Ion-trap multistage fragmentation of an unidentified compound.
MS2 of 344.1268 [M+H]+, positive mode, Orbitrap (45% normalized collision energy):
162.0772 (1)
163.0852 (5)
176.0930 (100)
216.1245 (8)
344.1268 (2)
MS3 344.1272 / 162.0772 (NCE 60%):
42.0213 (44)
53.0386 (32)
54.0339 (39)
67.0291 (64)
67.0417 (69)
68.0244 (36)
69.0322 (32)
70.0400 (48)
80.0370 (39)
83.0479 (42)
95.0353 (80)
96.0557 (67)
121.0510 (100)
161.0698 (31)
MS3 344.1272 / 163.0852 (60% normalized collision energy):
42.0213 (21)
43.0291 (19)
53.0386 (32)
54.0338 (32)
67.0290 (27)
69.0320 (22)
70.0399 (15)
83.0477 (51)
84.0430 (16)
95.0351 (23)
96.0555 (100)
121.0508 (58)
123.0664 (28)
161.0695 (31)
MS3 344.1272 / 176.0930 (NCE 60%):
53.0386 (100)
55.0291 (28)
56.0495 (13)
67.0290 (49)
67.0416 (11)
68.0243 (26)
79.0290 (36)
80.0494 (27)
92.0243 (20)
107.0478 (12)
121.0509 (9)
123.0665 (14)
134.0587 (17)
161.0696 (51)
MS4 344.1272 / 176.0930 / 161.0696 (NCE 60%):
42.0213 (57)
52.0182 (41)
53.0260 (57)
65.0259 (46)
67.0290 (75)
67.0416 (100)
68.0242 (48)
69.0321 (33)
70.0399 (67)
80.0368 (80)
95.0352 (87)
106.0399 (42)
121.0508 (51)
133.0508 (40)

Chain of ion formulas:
C17H19ClN5O+, minus C10H11ClO gives C7H8N5+
C17H19ClN5O+, minus C10H10ClO gives C7H9N5+
C17H19ClN5O+, minus C9H9ClO gives C8H10N5+, minus CH3 gives C7H7N5+
formula	C17H18ClN5O
smiles	CCc1cc(N2CCC(Oc3ccc(Cl)cc3)C2)n2ncnc2n1
